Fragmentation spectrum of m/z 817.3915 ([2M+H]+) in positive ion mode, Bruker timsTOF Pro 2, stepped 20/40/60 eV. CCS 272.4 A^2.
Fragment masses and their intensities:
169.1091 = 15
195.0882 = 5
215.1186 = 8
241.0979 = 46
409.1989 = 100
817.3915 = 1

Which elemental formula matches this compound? C21H24N6O3
Write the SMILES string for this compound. c1c(Oc2ccc(NC(=O)N3CCC(c4nc(=O)[nH][nH]4)CC3)cn2)ccc(C)c1C
Identify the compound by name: N-[6-(3,4-dimethylphenoxy)pyridin-3-yl]-4-(5-oxo-2,5-dihydro-1H-1,2,4-triazol-3-yl)piperidine-1-carboxamide
